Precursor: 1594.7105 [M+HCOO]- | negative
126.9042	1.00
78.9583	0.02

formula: C35H44I6N6O15
groups: amide; alcohol; benzene ring
smiles: CC(=O)N(CC(O)CN(C(C)=O)c1c(I)c(C(=O)NCC(O)CO)c(I)c(C(=O)NCC(O)CO)c1I)c1c(I)c(C(=O)NCC(O)CO)c(I)c(C(=O)NCC(O)CO)c1I
name: iodixanol
instrument: Orbitrap ID-X
collision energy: NCE 60%
